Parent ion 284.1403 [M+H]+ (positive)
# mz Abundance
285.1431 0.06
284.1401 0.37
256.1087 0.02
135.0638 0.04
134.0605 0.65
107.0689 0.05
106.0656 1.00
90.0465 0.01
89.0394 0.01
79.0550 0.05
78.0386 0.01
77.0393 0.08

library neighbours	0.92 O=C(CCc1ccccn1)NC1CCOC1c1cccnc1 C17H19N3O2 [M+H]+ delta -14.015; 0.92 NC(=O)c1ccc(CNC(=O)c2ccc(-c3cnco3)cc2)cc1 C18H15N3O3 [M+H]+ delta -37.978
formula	C16H17N3O2
fragments	134.0605 C8H8NO+; 106.0656 C7H8N+; 77.0393 C6H5+
smiles	NC(=O)c1ccc(Cn2cnc(C3CCC3)cc2=O)cc1
name	4-[(4-cyclobutyl-6-oxo-1,6-dihydropyrimidin-1-yl)methyl]benzamide
instrument	Bruker timsTOF Pro 2
collision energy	20/40/60 eV combined
ccs	176.1
